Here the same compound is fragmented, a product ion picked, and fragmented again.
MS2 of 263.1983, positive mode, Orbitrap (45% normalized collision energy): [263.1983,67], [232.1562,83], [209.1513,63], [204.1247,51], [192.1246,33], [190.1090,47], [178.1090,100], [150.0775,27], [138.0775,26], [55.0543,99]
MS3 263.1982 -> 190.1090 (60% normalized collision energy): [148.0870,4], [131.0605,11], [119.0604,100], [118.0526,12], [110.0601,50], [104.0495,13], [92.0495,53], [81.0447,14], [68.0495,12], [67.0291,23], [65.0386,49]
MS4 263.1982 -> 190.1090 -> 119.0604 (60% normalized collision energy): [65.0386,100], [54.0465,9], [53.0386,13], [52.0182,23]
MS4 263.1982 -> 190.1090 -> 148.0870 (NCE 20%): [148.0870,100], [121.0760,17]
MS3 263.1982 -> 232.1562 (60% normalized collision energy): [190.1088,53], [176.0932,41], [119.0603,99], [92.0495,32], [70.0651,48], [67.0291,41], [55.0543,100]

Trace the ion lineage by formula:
C13H23N6+ -(C4H11N)-> C9H12N5+ -(CH2N2)-> C8H10N3+
C13H23N6+ -(CH5N)-> C12H18N5+
Q: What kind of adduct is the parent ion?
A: [M+H]+
Q: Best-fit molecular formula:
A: C13H22N6
Q: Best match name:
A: Adriforant
Q: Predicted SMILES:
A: CNC1CCN(c2cc(NCC3CC3)nc(N)n2)C1
